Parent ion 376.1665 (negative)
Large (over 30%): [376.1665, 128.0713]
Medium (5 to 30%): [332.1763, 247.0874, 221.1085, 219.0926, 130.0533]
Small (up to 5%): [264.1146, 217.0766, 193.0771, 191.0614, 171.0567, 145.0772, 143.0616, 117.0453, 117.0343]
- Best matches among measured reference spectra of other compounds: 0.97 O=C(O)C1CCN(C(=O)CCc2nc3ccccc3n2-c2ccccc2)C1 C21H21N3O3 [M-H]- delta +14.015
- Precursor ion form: [M-H]-
- Formula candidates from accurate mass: C22H23N3O3 (-0.4 ppm), C16H24N7O2P (+2.3 ppm), C17H26F3N3OS (-2.9 ppm), C16H28ClN3O5 (+5.4 ppm), C20H22F3N3O (+6.0 ppm); 70 CHNOPSFCl formulas within 10 ppm
- Top-ranked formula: C22H23N3O3
- Formula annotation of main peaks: 221.1085 C15H13N2-; 130.0533 C8H6N2-; 128.0713 C6H10NO2-
- Rings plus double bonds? 13
- Structural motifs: carboxylic acid; amide; benzene ring; pyrrolidine; imidazole
- Compound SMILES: CC1(C(=O)O)CCN(C(=O)CCc2nc3ccccc3n2-c2ccccc2)C1
- Best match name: 3-methyl-1-[3-(1-phenyl-1H-1,3-benzodiazol-2-yl)propanoyl]pyrrolidine-3-carboxylic acid
- Instrument: Bruker timsTOF Pro 2
- CE: 20/40/60 eV combined
- CCS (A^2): 203.7
